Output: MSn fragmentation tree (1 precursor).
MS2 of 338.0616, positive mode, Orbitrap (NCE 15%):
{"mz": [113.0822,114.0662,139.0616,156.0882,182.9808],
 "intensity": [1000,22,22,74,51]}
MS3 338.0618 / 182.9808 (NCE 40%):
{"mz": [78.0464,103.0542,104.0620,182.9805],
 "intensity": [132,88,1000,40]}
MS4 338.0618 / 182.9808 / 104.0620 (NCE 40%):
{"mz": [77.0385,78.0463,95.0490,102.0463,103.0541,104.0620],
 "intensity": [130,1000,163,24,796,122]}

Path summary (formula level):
C13H17BrN5O+, minus C5H9N5O gives C8H8Br+, minus Br gives C8H8+
1. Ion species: [M+H]+
2. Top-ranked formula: C13H16BrN5O
3. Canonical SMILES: Cc1nc(CNC(=O)NC(C)c2ccc(Br)cc2)n[nH]1
